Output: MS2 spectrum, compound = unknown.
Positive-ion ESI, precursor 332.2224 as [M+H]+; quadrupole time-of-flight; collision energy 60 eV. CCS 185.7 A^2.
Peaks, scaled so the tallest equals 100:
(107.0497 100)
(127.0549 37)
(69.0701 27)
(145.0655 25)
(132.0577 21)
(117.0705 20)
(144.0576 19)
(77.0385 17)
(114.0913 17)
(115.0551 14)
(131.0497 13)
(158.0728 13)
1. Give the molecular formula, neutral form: C20H29NO3
2. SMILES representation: CCOc1ccc(C2(CNC(=O)C3CCCC3)CCOCC2)cc1
3. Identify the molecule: N-{[4-(4-ethoxyphenyl)oxan-4-yl]methyl}cyclopentanecarboxamide
